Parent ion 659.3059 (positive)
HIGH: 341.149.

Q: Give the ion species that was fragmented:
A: [2M+Na]+
Q: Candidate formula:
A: C17H22N2O4
Q: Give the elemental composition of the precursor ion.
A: C34H44N4NaO8+
Q: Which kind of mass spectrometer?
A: Bruker timsTOF Pro 2
Q: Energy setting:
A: 20 eV
Q: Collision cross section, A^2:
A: 257.0
